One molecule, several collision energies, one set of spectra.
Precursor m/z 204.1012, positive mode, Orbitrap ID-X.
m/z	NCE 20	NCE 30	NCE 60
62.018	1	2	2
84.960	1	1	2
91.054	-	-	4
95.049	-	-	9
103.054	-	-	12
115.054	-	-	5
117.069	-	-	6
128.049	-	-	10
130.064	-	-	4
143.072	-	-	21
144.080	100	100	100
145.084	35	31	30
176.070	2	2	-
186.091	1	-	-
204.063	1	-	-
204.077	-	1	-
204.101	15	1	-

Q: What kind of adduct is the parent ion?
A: [M+H]+
Q: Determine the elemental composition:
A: C12H13NO2
Q: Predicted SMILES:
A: n1(C)cc(CCC(=O)O)c2ccccc21
